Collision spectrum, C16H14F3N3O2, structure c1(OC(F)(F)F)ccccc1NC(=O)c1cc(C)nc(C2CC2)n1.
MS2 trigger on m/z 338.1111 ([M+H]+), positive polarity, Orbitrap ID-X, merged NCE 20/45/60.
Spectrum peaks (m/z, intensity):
strong (>30%): 338.111 133.076
medium (5-30%): 68.049 66.034 92.049
weak (<5%): 320.100 134.084 252.113
